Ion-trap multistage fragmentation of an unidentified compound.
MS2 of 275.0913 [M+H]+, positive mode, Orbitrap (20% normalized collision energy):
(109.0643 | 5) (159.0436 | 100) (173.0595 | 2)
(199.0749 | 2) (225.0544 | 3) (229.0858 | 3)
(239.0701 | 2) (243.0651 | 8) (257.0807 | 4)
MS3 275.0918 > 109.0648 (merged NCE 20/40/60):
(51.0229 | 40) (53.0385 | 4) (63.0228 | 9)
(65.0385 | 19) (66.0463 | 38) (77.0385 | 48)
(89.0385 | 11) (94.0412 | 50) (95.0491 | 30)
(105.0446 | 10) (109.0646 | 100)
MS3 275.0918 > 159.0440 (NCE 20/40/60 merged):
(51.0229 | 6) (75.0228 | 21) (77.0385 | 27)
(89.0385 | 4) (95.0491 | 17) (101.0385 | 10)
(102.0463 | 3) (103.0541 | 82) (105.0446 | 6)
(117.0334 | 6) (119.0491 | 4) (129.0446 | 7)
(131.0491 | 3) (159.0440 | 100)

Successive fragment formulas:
C15H15O5+ -(C8H6O4)-> C7H9O+
C15H15O5+ -(C5H8O3)-> C10H7O2+
Formula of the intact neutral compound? C15H14O5. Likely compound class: Phenylpropanoids and polyketides / Kavalactones. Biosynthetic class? Shikimates and Phenylpropanoids > Styrylpyrones > Kavalactones and derivatives. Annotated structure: COC1=CC(=O)OC(C=Cc2ccc3c(c2)OCO3)C1. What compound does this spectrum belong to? Methysticin.
